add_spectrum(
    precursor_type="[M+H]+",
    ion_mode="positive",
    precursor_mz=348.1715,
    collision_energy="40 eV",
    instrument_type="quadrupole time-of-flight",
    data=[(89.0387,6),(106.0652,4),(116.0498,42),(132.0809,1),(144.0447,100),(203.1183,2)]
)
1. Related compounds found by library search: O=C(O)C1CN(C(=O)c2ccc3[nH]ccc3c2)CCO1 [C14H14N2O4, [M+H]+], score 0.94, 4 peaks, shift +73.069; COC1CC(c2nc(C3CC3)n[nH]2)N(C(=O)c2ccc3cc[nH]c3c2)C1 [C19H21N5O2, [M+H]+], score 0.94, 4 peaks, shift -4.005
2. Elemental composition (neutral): C21H21N3O2
3. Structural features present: amide; lactam; nitrile; benzene ring
4. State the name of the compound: 3-(cyanomethyl)-N-ethyl-N-(2-oxo-1-phenylpyrrolidin-3-yl)benzamide
5. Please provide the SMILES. CCN(C(=O)c1cccc(CC#N)c1)C1CCN(c2ccccc2)C1=O
